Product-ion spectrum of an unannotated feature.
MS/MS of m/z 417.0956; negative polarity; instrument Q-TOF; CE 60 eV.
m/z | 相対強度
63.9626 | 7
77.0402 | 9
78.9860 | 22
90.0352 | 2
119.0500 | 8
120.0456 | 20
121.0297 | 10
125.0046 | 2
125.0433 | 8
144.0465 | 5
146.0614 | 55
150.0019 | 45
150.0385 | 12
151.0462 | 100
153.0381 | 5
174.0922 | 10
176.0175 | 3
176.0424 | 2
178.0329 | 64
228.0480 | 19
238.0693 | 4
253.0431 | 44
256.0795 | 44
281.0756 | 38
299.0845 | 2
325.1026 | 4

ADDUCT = [M-H]-
NEUTRAL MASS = 418.1021
FORMULA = C20H22N2O4S2
RDBE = 11
GROUPS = amide; benzene ring; thiophene
SMILES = O=C(Nc1sc2c(c1C(=O)NC1CCS(=O)(=O)C1)CCCC2)c1ccccc1
